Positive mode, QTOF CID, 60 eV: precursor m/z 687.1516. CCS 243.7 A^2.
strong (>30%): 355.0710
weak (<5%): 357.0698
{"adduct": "[2M+Na]+", "formula": "C14H15F3N2O2S"}
